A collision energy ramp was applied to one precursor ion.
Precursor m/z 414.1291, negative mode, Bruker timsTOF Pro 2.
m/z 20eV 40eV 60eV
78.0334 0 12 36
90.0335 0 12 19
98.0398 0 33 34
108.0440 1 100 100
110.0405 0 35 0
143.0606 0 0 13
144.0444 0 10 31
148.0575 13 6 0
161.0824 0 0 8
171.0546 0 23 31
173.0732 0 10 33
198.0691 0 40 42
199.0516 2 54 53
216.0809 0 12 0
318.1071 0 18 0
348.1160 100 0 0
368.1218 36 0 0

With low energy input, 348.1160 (C17H16F2N3O3-) is the prominent product ion; with high energy input, 108.0440 (C6H6NO-) is.
Determine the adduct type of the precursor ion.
[M+HCOO]-
Which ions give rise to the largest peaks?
368.1218 C17H17F3N3O3-; 348.1160 C17H16F2N3O3-; 199.0516 C11H7N2O2-; 173.0732 C7H10FN2O2-; 171.0546 C10H7N2O-; 148.0575 C6H8F2NO-; 144.0444 C9H6NO-; 143.0606 C9H7N2-
Deduce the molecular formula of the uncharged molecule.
C17H18F3N3O3
In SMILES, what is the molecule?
FC(F)(F)C1CN(C(=O)NCc2coc(-c3ccccc3)n2)CC1CO
